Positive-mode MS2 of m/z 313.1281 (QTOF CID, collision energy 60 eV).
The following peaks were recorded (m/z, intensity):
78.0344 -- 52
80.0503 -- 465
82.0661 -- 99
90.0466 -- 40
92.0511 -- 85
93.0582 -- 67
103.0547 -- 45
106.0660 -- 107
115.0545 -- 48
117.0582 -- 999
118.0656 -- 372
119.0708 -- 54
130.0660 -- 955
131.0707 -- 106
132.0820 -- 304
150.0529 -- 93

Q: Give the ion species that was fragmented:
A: [M+H]+
Q: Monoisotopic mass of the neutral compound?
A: 312.1198
Q: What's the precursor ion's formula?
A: C14H16F3N4O+
Q: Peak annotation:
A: 118.0656 C8H8N+, 82.0661 C5H8N+, 78.0344 C5H4N+
Q: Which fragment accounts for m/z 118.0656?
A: C8H8N+
Q: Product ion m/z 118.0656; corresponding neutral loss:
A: C6H8F3N3O
Q: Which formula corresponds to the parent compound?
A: C14H15F3N4O
Q: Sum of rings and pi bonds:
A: 8
Q: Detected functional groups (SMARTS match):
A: tertiary amine, pyridine, pyrrolidine, trifluoromethyl
Q: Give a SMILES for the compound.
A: FC(F)(F)Cc1noc(CN2CCCC2c2cccnc2)n1
